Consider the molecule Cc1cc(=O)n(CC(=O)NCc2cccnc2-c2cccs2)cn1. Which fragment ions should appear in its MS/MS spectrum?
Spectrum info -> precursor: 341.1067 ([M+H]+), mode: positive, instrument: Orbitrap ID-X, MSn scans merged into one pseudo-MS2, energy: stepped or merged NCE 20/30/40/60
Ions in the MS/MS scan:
55.0178, 69 C3H3O+ / 66.0337, 11 / 67.0177, 22 / 77.0385, 9 C6H5+ / 93.0446, 9 C5H5N2+ / 111.0552, 25 C5H7N2O+ / 123.0552, 39 C6H7N2O+ / 130.0650, 39 / 141.0572, 9 / 141.0658, 20 / 147.0262, 17 / 151.0501, 75 C7H7N2O2+ / 173.0294, 30 C10H7NS+ / 174.0372, 100 C10H8NS+ / 191.0636, 26 C10H11N2S+ / 341.1062, 33 C17H17N4O2S+
